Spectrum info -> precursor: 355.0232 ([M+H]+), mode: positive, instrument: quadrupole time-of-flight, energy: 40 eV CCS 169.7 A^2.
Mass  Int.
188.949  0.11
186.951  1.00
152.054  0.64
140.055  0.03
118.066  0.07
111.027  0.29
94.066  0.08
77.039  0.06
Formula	C13H15BrN4OS
Smiles	Cc1nc(C2CCCN2C(=O)c2nn(C)cc2Br)cs1
